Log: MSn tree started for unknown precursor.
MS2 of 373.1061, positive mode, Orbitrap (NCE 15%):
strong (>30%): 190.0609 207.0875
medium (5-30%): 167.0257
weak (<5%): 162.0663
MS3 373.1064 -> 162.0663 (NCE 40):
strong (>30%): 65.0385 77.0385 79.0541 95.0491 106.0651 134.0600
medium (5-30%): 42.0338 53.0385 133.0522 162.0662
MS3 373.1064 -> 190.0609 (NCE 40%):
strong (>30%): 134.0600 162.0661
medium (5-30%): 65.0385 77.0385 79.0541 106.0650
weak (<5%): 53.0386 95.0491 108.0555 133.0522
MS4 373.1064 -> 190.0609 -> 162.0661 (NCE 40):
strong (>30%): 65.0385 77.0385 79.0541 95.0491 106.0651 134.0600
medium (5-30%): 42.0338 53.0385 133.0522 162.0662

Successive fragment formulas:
C18H18ClN4O3+ -(C10H10ClNO2)-> C8H8N3O+
C18H18ClN4O3+ -(C9H10ClNO)-> C9H8N3O2+ -(CO)-> C8H8N3O+
1. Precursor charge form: [M+H]+
2. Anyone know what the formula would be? C18H17ClN4O3
3. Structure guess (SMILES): c1c[nH]n2c(=O)c(CC(=O)NC3CCOc4c(Cl)cccc43)c(C)nc12
